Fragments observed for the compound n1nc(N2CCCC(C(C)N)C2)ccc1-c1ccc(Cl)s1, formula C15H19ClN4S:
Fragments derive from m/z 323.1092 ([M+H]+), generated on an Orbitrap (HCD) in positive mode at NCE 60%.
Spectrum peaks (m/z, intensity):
238.0204 <100>
224.0047 <20>
211.0094 <19>
194.9779 <16>
67.0542 <14>
161.0169 <14>
212.0046 <9>
55.0542 <9>
196.9936 <7>
278.0518 <7>
202.0436 <6>
175.0327 <6>
95.0855 <6>
105.0333 <6>
81.0698 <5>
44.0495 <5>
